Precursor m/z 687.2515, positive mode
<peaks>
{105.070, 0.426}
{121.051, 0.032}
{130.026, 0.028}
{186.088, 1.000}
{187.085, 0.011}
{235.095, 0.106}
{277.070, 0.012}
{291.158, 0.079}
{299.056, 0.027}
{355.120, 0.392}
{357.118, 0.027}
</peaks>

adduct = [2M+Na]+
neutral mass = 332.1307
formula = C16H20N4O2S
fragments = 355.120 C16H20N4NaO2S+, 105.070 C8H9+
smiles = Cc1cccc(CS(=O)(=O)Nc2nn(C(C)(C)C)cc2C#N)c1
instrument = Bruker timsTOF Pro 2
collision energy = 60 eV
ccs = 262.4
